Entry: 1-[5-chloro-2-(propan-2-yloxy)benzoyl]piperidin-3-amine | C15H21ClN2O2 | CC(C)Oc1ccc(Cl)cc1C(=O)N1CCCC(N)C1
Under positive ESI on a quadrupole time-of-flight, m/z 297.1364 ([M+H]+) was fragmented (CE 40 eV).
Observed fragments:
m/z (Th): 84.081, 99.000, 126.995, 154.990, 179.027
I(rel): 261, 52, 93, 999, 84
Ion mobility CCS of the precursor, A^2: 170.7
